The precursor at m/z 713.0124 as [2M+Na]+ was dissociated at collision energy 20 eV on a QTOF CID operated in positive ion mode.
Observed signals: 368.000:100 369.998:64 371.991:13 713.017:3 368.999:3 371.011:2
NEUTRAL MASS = 345.0106
FORMULA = C13H13Cl2N3O2S
